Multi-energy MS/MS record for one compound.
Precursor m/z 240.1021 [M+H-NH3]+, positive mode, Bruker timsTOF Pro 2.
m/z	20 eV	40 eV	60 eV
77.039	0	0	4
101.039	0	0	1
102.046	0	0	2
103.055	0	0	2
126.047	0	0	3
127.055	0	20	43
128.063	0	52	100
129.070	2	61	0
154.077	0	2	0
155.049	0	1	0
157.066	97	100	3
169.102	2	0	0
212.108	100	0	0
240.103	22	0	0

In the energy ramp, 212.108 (C14H14NO+) starts as the base peak and 128.063 (C10H8+) ends as it.
- What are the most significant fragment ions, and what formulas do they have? 212.108 C14H14NO+, 157.066 C11H9O+, 129.070 C10H9+, 128.063 C10H8+, 127.055 C10H7+
- Which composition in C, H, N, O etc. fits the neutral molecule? C15H16N2O2
- Proposed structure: NC(=O)C1(NC(=O)c2ccc3c(c2)CCC=C3)CC1
